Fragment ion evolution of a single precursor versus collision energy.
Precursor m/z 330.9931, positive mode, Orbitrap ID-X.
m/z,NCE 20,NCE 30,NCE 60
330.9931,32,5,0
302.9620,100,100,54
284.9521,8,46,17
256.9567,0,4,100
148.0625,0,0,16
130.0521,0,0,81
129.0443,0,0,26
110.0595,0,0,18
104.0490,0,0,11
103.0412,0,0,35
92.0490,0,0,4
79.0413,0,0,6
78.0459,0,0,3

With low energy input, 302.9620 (C9H8IN2O2+) is the prominent product ion; with high energy input, 256.9567 (C8H6IN2+) is.
1. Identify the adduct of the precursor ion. [M+H]+
2. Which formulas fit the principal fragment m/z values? 302.9620 C9H8IN2O2+; 284.9521 C9H6IN2O+; 256.9567 C8H6IN2+; 148.0625 C8H8N2O+; 130.0521 C8H6N2+; 129.0443 C8H5N2+
3. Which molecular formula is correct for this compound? C11H11IN2O2
4. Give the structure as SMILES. CCOC(=O)c1nc2ccc(C)cn2c1I
